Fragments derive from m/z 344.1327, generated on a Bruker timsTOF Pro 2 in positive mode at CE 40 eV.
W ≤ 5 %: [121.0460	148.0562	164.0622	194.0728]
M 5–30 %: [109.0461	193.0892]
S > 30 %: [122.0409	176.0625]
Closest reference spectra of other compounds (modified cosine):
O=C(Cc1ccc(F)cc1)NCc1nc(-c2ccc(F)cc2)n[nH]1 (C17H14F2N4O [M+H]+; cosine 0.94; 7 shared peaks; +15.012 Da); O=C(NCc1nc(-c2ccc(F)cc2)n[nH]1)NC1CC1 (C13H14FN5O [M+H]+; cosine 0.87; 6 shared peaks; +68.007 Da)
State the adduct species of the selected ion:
[M+H]+
Monoisotopic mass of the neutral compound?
343.1245
MolecularFormula:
C17H15F2N5O
Label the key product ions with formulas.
164.0622 C8H7FN3+
What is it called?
3-{[3-(4-fluorophenyl)-1H-1,2,4-triazol-5-yl]methyl}-1-[(3-fluorophenyl)methyl]urea
Resolved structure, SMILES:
O=C(NCc1cccc(F)c1)NCc1nc(-c2ccc(F)cc2)n[nH]1
